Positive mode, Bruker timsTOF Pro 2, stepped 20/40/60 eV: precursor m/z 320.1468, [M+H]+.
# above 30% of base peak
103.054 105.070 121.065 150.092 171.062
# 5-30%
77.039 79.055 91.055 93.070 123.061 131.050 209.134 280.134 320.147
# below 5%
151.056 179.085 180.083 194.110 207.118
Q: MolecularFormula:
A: C18H19F2NO2
Q: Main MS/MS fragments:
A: 280.134 C18H18NO2+; 171.062 C9H9F2O+; 121.065 C8H9O+; 105.070 C8H9+; 103.054 C8H7+; 93.070 C7H9+; 91.055 C7H7+; 77.039 C6H5+
Q: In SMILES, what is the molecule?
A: Cc1ccccc1CC(=O)NC(C)c1cccc(OC(F)F)c1
